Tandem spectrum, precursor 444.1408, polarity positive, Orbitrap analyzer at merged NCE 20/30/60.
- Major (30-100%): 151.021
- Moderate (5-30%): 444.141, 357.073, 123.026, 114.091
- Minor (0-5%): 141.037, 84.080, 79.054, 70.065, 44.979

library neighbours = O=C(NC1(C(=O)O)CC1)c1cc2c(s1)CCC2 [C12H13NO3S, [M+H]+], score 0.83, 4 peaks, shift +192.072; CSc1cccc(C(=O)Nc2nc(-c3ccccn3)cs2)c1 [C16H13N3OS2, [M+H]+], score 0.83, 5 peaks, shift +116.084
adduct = [M+H]+
formula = C22H25N3O3S2
precursor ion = C22H26N3O3S2+
neutral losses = C4H9NO (morpholine) to 357.073
groups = amide, methoxy, tertiary amine, thioether, benzene ring, morpholine, thiazole
smiles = c1cc(C(=O)N(CCN2CCOCC2)c2nc3cc(OC)ccc3s2)ccc1SC
